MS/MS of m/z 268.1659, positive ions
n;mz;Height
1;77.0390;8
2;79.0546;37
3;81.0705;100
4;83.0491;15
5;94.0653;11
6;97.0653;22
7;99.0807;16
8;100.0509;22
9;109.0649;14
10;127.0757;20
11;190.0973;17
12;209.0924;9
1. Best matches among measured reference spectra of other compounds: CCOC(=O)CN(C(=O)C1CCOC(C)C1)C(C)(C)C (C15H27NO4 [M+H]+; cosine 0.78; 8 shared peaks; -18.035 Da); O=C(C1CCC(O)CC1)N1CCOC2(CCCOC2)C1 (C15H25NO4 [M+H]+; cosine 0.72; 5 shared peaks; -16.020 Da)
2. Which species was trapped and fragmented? [M+H]+
3. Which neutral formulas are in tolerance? C13H21N3O3 (+1.2 ppm), C8H22ClN7O (+4.4 ppm), C13H24ClF2N (+7.8 ppm); 10 CHNOPSFCl formulas within 10 ppm
4. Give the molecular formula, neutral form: C13H21N3O3
5. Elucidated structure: O1CCCC(c2nc(CC(=O)NC(C)C)no2)CC1
6. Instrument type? Bruker timsTOF Pro 2
7. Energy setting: 40 eV
8. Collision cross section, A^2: 163.9
